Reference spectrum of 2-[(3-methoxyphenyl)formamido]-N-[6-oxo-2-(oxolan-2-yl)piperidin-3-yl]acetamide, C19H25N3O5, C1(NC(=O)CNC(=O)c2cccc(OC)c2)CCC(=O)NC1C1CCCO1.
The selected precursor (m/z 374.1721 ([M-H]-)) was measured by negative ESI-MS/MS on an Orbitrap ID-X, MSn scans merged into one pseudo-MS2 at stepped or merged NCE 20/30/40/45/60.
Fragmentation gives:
{190.0510 ... 100 (C10H8NO3-), 146.0612 ... 73 (C9H8NO-), 131.0377 ... 53 (C8H5NO-), 374.1717 ... 52 (C19H24N3O5-), 41.9983 ... 27 (CNO-), 207.0776 ... 21 (C10H11N2O3-), 118.0299 ... 11 (C7H4NO-), 103.0428 ... 10 (C7H5N-)}
